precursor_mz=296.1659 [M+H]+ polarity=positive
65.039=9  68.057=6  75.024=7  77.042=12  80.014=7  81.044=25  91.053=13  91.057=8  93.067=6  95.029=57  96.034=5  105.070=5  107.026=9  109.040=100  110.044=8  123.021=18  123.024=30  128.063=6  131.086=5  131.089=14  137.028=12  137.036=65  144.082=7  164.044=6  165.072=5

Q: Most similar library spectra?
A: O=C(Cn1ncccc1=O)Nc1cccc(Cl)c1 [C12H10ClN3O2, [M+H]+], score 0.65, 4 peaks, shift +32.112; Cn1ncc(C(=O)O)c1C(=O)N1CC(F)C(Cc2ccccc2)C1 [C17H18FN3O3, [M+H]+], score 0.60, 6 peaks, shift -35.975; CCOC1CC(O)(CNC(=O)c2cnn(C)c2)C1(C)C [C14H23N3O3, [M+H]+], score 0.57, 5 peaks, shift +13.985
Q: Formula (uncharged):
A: C16H22FNO3
Q: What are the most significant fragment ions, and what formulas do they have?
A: 105.070 C8H9+; 95.029 C6H4F+; 93.067 C7H9+; 91.053 C7H7+
Q: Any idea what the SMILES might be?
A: CC(C)(CNC(=O)c1cccc(F)c1)C1(O)CCOCC1
Q: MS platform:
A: Bruker timsTOF Pro 2
Q: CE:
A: 60 eV
Q: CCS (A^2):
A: 167.9
